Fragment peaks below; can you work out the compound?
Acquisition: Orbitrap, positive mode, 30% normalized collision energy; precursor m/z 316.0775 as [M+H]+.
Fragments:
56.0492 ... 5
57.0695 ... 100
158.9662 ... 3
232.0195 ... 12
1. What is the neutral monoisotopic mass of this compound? 315.0696
2. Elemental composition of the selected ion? C14H19ClNO3S+
3. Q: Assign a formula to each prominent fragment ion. 232.0195 C9H11ClNO2S+, 57.0695 C4H9+, 56.0492 C3H6N+
4. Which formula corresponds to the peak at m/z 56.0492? C3H6N+
5. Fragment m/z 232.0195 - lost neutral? C5H8O
6. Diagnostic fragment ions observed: 57.0695 = butyl cation
7. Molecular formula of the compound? C14H18ClNO3S
8. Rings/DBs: 6
9. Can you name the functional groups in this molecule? amide; benzene ring; aryl chloride
10. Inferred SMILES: CC(C)(C)C(=O)N1CC(S(=O)(=O)c2ccc(Cl)cc2)C1
